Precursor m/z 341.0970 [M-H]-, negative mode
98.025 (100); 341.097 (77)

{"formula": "C18H18N2O3S", "fragments": "98.025 C4H4NO2-", "smiles": "C1(=O)CCC(=O)N1CCC(=O)Nc1cccc(-c2sccc2C)c1", "instrument": "Bruker timsTOF Pro 2", "collision_energy": "20 eV", "ccs": "191.1"}
